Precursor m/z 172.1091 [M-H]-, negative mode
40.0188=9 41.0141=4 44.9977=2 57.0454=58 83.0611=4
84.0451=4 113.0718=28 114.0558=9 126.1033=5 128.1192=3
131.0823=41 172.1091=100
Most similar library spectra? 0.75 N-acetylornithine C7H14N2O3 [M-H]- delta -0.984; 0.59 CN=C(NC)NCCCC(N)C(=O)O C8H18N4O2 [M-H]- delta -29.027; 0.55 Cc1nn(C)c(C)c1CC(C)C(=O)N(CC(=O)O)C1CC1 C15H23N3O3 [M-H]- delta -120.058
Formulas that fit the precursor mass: C7H15N3O2 (-0.3 ppm)
Determine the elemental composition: C7H15N3O2
Interpreted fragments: 126.1033 C6H12N3-, 114.0558 C5H8NO2-, 113.0718 C5H9N2O-, 84.0451 C4H6NO-, 83.0611 C4H7N2-, 57.0454 C2H5N2-, 41.0141 CHN2-, 40.0188 C2H2N-
Compound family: Carboxylic acids and derivatives / Amino acids, peptides, and analogues
Annotated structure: CC(N)=NCCCC(N)C(=O)O
Known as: N5-(1-Iminoethyl)ornithine
Which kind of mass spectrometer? Orbitrap ID-X
Collision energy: NCE 30
